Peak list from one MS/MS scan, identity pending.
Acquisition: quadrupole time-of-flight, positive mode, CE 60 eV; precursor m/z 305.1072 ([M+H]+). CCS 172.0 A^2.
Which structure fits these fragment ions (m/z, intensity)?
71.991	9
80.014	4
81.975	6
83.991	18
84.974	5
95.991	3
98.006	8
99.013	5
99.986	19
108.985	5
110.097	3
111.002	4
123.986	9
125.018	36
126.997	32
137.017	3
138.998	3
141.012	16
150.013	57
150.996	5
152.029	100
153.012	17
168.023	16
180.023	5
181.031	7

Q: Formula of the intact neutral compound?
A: C14H16N4O2S
Q: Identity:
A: 2-{3-methyl-4-oxo-4H,5H-[1,2]thiazolo[5,4-d]pyrimidin-5-yl}-N,N-bis(prop-2-en-1-yl)acetamide
Q: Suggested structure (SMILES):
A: c12c(C)nsc1ncn(CC(=O)N(CC=C)CC=C)c2=O
